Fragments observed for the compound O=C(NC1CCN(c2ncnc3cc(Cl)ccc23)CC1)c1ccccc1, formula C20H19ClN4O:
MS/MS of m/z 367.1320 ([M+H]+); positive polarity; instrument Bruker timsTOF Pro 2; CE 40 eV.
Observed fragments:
**+++ (> 30 %)** 192.0329 [C9H7ClN3+] / 105.0341 [C7H5O+]
**++ (5–30 %)** 367.1327 [C20H20ClN4O+] / 246.0800 [C13H13ClN3+] / 218.0482 [C11H9ClN3+] / 188.1075 [C12H14NO+] / 180.0331 [C8H7ClN3+] / 77.0395 [C6H5+]
CCS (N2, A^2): 188.3
